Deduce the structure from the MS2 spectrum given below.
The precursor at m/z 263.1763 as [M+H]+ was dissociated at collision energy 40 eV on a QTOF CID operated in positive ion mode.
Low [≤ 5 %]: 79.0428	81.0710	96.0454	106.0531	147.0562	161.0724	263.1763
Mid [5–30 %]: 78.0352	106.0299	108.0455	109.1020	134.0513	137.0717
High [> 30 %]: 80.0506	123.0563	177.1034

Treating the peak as [M+H]+ leaves a neutral of 263.1763 - 1.0073 = 262.1690 Da.
10 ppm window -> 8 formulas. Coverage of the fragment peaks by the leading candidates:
C8H22N8S +0.8 ppm, 25%
C13H27O3P -2.9 ppm, 10%
C15H22N2O2 +3.4 ppm, 93%
C10H23ClN6 +6.7 ppm, 73%
C8H19FN8O +9.3 ppm, 37%
Peak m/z 96.0454 is consistent with C5H6NO+, a subformula of C15H22N2O2 but not of C10H23ClN6.
Scoring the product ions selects C15H22N2O2 (mass error +3.4 ppm, RDBE 6).
Working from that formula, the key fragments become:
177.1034 C10H13N2O+, loss of C5H10O
137.0717 C7H9N2O+, loss of C8H14O
123.0563 C6H7N2O+, loss of C9H16O
109.1020 C8H13+, loss of C7H10N2O2
108.0455 C6H6NO+, loss of C9H17NO
106.0299 C6H4NO+, loss of C9H19NO
80.0506 C5H6N+, loss of C10H17NO2
79.0428 C5H5N+, loss of C10H18NO2
78.0352 C5H4N+, loss of C10H19NO2
Candidate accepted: COC1C(C)(C)C(NC(=O)c2cccnc2)C1(C)C, C15H22N2O2.
